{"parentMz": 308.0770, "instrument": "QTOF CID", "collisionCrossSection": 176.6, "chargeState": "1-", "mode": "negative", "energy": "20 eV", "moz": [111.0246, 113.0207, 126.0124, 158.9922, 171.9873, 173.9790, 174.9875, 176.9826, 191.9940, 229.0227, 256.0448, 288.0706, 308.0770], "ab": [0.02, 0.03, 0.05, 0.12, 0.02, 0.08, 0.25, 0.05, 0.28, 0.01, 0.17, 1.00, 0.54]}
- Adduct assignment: [M-H]-
- If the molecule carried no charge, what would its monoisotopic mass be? 309.0846
- Write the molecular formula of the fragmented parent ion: C12H16F2NO4S-
- For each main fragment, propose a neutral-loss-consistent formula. 288.0706 C12H15FNO4S-, 256.0448 C11H11FNO3S-, 191.9940 C6H4F2NO2S-, 176.9826 C6H3F2O2S-, 158.9922 C6H4FO2S-
- What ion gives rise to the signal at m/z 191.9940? C6H4F2NO2S-
- Which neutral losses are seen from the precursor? FH (hydrogen fluoride) to 288.0706
- What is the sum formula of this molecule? C12H17F2NO4S
- What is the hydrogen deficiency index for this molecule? 4
- Identify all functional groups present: alcohol; methoxy; sulfonamide; benzene ring; aryl fluoride
- Library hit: 2-[(2,4-difluorobenzenesulfonamido)methyl]-4-methoxybutan-2-ol
- Annotation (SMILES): c1c(F)ccc(S(=O)(=O)NCC(C)(O)CCOC)c1F
